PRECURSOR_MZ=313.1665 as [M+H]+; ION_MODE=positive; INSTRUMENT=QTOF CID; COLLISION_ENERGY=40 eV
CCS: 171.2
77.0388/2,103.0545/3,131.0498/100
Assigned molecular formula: C17H20N4O2. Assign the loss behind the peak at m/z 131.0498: C8H14N4O. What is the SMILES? CCn1cnnc1C1CN(Cc2cc3ccccc3o2)CCO1.
